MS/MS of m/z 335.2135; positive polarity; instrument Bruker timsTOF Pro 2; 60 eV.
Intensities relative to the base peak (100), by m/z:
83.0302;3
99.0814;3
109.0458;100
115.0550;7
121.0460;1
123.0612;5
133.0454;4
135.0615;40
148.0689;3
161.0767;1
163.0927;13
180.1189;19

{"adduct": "[M+H]+", "formula": "C19H27FN2O2", "smiles": "CC(C)(C)CC(=O)NCC(=O)N1CCCC1Cc1ccc(F)cc1"}
